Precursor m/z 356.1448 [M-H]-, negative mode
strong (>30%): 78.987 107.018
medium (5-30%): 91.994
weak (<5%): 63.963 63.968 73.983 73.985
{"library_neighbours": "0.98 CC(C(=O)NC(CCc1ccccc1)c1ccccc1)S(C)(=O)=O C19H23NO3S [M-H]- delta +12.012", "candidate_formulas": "C16H24FN3O3S (-0.5 ppm), C16H21F6NO (-1.8 ppm), C17H17F2N7 (+2.0 ppm), C10H23N5O9 (+7.0 ppm), C12H24FN3O8 (-7.5 ppm); 65 CHNOPSFCl formulas within 10 ppm", "formula": "C16H24FN3O3S", "smiles": "CC(C(=O)NCCN1CCN(c2ccc(F)cc2)CC1)S(C)(=O)=O", "instrument": "Bruker timsTOF Pro 2", "collision_energy": "40 eV", "ccs": "189.0"}
